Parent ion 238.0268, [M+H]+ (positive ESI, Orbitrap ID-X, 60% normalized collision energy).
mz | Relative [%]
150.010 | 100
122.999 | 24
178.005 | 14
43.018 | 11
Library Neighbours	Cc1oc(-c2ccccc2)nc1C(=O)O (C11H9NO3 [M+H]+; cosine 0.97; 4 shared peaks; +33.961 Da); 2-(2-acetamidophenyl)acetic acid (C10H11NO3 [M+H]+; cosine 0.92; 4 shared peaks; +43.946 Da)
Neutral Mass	237.0193
Formula	C11H8ClNO3
Precursor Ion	C11H9ClNO3+
Fragments	178.005 C9H5ClNO+, 150.010 C8H5ClN+
Smiles	Cc1oc(-c2ccc(Cl)cc2)nc1C(=O)O
